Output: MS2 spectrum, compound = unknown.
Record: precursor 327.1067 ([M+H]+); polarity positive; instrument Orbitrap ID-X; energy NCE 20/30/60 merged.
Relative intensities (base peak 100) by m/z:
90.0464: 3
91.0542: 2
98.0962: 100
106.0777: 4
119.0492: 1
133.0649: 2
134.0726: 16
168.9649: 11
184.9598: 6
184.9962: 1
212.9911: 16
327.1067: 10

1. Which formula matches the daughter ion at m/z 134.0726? C9H10O+
2. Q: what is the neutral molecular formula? C15H23BrN2O
3. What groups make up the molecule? secondary amine, benzene ring, piperidine, aryl bromide
4. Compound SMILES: CCOc1ccc(Br)cc1CNCC1CCNCC1
